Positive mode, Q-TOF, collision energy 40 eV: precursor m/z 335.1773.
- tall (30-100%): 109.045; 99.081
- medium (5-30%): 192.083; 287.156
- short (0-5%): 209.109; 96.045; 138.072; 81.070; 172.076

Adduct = [M+H]+
Neutral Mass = 334.1693
Formula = C18H23FN2O3
Rdbe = 8
Groups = amide, lactam, benzene ring, aryl fluoride
Smiles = CC1(C(=O)NC2CCN(Cc3ccc(F)cc3)C2=O)CCCOC1
Name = N-{1-[(4-fluorophenyl)methyl]-2-oxopyrrolidin-3-yl}-3-methyloxane-3-carboxamide
